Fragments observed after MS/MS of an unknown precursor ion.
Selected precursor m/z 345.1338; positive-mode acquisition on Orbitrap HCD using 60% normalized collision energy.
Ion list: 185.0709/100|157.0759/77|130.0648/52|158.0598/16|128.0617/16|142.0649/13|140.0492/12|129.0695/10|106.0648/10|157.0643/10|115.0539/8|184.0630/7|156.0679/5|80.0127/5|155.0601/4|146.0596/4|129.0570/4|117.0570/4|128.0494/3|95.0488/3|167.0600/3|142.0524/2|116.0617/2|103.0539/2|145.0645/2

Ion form [M+H]+; neutral M computed as 345.1338 - 1.0073 = 344.1265.
Exam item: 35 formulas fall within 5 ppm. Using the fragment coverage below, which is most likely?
C10H14F2N10O2 -1.2 ppm, 100%
C13H13FN10O +2.2 ppm, 100%
C20H16N4O2 -2.3 ppm, 100%
Tie-break: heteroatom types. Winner C20H16N4O2 (-2.3 ppm, RDBE 15); runner-up C10H14F2N10O2 needs more element kinds.
Fragments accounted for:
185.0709 C11H9N2O+, loss of C9H8N2O
184.0630 C11H8N2O+, loss of C9H9N2O
158.0598 C10H8NO+, loss of C10H9N3O
157.0759 C10H9N2+, loss of C10H8N2O2
156.0679 C10H8N2+, loss of C10H9N2O2
155.0601 C10H7N2+, loss of C10H10N2O2
80.0127 C4H2NO+, loss of C16H15N3O
Give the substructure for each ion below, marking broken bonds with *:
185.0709 *Cn1nc(-c2ccccc2)ccc1=O
184.0630 *Cn1nc(-c2ccccc2)ccc1=O
Our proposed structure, Cc1cccc(-c2noc(Cn3nc(-c4ccccc4)ccc3=O)n2)c1, matches the formula C20H16N4O2.
